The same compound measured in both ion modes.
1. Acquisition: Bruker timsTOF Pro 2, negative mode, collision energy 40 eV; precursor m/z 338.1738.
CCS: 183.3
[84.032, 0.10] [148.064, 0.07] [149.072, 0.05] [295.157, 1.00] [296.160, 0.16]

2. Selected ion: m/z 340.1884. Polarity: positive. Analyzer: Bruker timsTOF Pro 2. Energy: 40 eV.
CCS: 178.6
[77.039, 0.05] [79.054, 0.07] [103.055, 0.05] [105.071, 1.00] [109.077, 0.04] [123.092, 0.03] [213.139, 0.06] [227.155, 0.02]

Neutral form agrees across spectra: 339.1811 from 338.1738 as [M-H]-; 339.1811 from 340.1884 as [M+H]+.
{"formula": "C17H21N7O", "fragments": "from the [M+H]+ precursor, 213.139 C14H17N2+; 105.071 C8H9+; 103.055 C8H7+; 79.054 C6H7+; 77.039 C6H5+", "smiles": "Cc1ccc(Cn2nc(C)c(CCC(=O)Nc3nnn[nH]3)c2C)cc1"}
